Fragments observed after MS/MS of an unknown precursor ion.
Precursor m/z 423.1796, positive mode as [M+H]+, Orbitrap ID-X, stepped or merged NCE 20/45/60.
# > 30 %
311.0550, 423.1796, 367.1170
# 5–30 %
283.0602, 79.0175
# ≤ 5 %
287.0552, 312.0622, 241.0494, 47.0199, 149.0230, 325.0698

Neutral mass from [M+H]+: 423.1796 - 1.0073 = 422.1723 Da.
Q: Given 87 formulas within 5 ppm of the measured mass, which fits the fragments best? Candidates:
C20H27ClN4O4 +0.6 ppm, 96%
C23H28F2O3S -0.9 ppm, 99%
C19H19FN10O -1.0 ppm, 96%
C25H26O6 -1.5 ppm, 99%
Rather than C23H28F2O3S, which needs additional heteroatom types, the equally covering C25H26O6 is selected (-1.5 ppm, RDBE 13).
Here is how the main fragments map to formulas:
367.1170 C21H19O6+, loss of butene (C4H8)
311.0550 C17H11O6+, loss of C8H16
287.0552 C15H11O6+, loss of C10H16
283.0602 C16H11O5+, loss of C9H16O
79.0175 C5H3O+, loss of C20H24O5
Fragments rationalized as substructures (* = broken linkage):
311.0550 *Cc1cc(-c2cc(=O)c3c(O)cc(O)c(C*)c3o2)cc(O)c1O
287.0552 *c1cc(-c2cc(=O)c3c(O)cc(O)c(*)c3o2)cc(O)c1O
State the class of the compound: Phenylpropanoids and polyketides > Flavonoids
The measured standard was Epimedokoreanin B (C25H26O6), SMILES CC(C)=CCc1cc(-c2cc(=O)c3c(O)cc(O)c(CC=C(C)C)c3o2)cc(O)c1O.
